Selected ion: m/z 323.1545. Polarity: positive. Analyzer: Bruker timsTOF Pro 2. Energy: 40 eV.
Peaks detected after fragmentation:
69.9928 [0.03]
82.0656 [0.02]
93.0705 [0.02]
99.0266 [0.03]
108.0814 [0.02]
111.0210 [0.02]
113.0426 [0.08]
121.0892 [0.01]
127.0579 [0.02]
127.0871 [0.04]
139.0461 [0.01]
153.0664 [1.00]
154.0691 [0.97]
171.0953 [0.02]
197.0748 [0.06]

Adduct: [M+H]+
Formula: C15H22N4O2S
Smiles: CC(C)c1cc(NC(=O)NCc2nc(C(C)(C)C)cs2)no1
